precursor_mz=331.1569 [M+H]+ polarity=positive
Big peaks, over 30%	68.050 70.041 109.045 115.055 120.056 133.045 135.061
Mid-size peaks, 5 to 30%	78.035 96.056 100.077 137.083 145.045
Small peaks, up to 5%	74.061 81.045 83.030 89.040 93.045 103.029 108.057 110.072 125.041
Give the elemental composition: C17H19FN4O2
Identify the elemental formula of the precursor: C17H20FN4O2+
What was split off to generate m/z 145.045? C7H14N4O2
Which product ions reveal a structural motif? 109.045 = fluorobenzyl
Give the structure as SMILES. COC1CC(c2ncn[nH]2)N(C(=O)CC=Cc2ccccc2F)C1
Instrument: Bruker timsTOF Pro 2
Which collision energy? 60 eV
CCS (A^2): 178.8
